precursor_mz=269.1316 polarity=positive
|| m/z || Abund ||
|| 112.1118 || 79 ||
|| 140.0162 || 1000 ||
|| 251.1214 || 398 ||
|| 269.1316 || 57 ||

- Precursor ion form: [M+H]+
- Monoisotopic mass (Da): 268.1245
- Assigned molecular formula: C13H20N2O2S
- Label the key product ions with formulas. 251.1214 C13H19N2OS+, 140.0162 C6H6NOS+, 112.1118 C7H14N+
- Give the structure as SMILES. OC1(CN(C)C(=O)CCc2cscn2)CCCC1
- Instrument: Orbitrap ID-X
- Energy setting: 20% (normalized)
